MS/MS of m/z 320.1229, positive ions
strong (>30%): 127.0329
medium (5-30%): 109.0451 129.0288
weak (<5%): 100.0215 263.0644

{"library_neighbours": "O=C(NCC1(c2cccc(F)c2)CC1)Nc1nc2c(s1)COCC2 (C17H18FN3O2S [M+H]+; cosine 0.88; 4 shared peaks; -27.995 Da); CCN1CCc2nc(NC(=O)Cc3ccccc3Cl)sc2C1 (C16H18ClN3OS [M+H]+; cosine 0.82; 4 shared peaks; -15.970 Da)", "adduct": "[M+H]+", "neutral_mass": "319.1155", "candidate_formulas": "C8H20ClF2N7S (-0.4 ppm), C16H18FN3OS (+0.5 ppm), C15H23ClFNOS (-5.2 ppm), C8H17ClF3N7O (+6.6 ppm), C13H19ClF5N (+9.4 ppm); 49 CHNOPSFCl formulas within 10 ppm", "formula": "C16H18FN3OS", "fragments": "127.0329 C5H7N2S+, 109.0451 C7H6F+", "rdbe": "9", "smiles": "CCN1CCc2nc(NC(=O)Cc3cccc(F)c3)sc2C1", "instrument": "Bruker timsTOF Pro 2", "collision_energy": "40 eV", "ccs": "182.3"}
